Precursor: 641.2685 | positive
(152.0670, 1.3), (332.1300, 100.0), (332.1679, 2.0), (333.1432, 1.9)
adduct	[2M+Na]+
neutral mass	309.1399
formula	C16H23NO3S
fragments	332.1300 C16H23NNaO3S+
smiles	Cc1cc(CCCC(=O)N2CCC(C)(C(=O)O)C2)c(C)s1
name	1-[4-(2,5-dimethylthiophen-3-yl)butanoyl]-3-methylpyrrolidine-3-carboxylic acid
instrument	Bruker timsTOF Pro 2
collision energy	60 eV
ccs	234.5
